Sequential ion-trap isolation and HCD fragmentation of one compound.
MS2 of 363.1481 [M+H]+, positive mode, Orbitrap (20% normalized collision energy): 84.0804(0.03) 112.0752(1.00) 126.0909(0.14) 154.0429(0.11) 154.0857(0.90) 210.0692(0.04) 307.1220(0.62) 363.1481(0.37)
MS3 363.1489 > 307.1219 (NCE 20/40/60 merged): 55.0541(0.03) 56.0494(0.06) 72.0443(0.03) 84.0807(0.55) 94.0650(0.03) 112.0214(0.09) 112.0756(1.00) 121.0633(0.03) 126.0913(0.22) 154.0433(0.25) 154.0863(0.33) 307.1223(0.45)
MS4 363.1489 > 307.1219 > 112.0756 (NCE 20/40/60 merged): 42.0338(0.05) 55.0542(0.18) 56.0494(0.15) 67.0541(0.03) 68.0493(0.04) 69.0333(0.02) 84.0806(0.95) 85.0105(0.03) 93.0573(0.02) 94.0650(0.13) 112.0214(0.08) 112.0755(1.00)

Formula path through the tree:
C17H23N4O3S+ -(C3H4O)-> C14H19N4O2S+ -(C8H9N3OS)-> C6H10NO+
State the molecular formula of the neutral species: C17H22N4O3S. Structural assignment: CCc1nnc(-c2cc(NC(=O)C3CCN(C(C)=O)CC3)c(C)s2)o1. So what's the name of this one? 1-ACETYL-N-[5-(5-ETHYL-1,3,4-OXADIAZOL-2-YL)-2-METHYLTHIOPHEN-3-YL]PIPERIDINE-4-CARBOXAMIDE.
